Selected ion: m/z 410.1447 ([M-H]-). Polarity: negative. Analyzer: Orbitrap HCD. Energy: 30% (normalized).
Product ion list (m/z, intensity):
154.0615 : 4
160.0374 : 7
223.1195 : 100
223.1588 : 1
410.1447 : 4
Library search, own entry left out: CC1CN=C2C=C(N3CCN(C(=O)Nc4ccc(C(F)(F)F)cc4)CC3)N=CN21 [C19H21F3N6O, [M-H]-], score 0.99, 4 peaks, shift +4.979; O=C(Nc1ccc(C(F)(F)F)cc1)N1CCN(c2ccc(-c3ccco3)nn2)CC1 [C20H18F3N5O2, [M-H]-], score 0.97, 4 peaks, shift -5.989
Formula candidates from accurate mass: C18H20F3N5O3 (+0.4 ppm), C12H26Cl2F3N7O (-2.0 ppm), C16H25N7O2S2 (+2.1 ppm), C17H24F3NO7 (+3.6 ppm); 67 CHNOPSFCl formulas within 5 ppm
Molecular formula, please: C18H20F3N5O3
What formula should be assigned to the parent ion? C18H19F3N5O3-
Main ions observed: 223.1195 C10H15N4O2-, 160.0374 C7H5F3N-, 154.0615 C6H8N3O2-
What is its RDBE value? 10
What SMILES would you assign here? C(=O)(Nc1cccc(C(F)(F)F)c1)N1CCN(c2cc(OC)nc(OC)n2)CC1
